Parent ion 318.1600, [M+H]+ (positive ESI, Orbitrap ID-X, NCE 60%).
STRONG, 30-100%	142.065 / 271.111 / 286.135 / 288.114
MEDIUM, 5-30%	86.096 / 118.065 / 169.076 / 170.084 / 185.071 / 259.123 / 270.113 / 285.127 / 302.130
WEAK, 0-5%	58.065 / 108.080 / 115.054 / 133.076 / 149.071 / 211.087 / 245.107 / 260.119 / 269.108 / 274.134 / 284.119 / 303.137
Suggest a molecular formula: C20H19N3O. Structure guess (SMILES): COc1cc(=C2C=c3ccccc3=N2)[nH]c1=Cc1[nH]c(C)cc1C. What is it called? Obatoclax.
